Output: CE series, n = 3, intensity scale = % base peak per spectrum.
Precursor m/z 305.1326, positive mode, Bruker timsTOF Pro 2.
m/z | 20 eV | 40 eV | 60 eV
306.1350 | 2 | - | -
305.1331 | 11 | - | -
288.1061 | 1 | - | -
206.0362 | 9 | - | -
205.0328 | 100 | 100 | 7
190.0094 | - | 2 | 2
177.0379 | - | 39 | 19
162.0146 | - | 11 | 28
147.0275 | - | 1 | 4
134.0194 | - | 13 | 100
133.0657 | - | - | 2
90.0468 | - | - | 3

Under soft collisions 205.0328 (C11H9O2S+) leads; under hard collisions 134.0194 (C8H6S+) leads.
Adduct: [M+H]+
Assign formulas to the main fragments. 205.0328 C11H9O2S+; 177.0379 C10H9OS+; 162.0146 C9H6OS+; 134.0194 C8H6S+
Suggest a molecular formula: C16H20N2O2S
Which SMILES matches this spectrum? COc1ccc2sc(C(=O)N3CCC(N)CC3)c(C)c2c1
